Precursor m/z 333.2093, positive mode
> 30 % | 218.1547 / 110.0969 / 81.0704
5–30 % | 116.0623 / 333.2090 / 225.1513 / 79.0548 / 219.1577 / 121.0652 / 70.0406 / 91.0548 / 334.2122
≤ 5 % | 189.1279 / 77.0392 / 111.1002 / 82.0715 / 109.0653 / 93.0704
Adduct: [M+H]+
Candidate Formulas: C18H25FN4O (+2.4 ppm), C18H28N4S (-4.3 ppm), C11H22F2N10 (+7.0 ppm), C15H29FN4OS (-7.8 ppm); 22 CHNOPSFCl formulas within 10 ppm
Formula: C18H25FN4O
Fragments: 218.1547 C14H20NO+, 110.0969 C7H12N+, 81.0704 C6H9+
Smiles: c1cc(C)cc(OC2CCCCC2NCc2ncnn2CCF)c1
Instrument: Bruker timsTOF Pro 2
Collision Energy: stepped 20/40/60 eV
Ccs: 182.8
